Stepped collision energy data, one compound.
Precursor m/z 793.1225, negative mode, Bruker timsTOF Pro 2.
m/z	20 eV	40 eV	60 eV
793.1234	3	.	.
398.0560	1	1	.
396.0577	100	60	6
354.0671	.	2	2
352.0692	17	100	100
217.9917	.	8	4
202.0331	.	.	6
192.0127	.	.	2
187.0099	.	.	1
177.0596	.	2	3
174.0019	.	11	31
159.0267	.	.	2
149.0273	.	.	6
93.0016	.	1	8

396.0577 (C17H18NO6S2-) rules the low-energy spectrum, and 352.0692 (C16H18NO4S2-) rules the high-energy one.
Q: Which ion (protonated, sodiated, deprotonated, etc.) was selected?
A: [2M-H]-
Q: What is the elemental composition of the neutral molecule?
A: C17H19NO6S2
Q: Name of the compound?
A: 5-[2-(oxane-4-sulfonyl)propanamido]-1-benzothiophene-2-carboxylic acid
Q: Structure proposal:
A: CC(C(=O)Nc1ccc2sc(C(=O)O)cc2c1)S(=O)(=O)C1CCOCC1
